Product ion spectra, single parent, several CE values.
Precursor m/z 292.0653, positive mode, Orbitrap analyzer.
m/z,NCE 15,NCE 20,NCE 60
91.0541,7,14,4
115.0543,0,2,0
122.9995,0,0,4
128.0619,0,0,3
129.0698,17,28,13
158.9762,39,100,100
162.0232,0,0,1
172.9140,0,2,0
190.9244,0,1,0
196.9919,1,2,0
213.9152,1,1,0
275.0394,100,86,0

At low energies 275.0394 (C16H13Cl2+) dominates the spectrum; 158.9762 (C7H5Cl2+) does so at high energies.
adduct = [M+H]+
fragments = 275.0394 C16H13Cl2+, 158.9762 C7H5Cl2+, 129.0698 C10H9+, 91.0541 C7H7+
formula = C16H15Cl2N
class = Benzenoids / Tetralins
smiles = NC1CCC(c2ccc(Cl)c(Cl)c2)c2ccccc21
name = Dasotraline
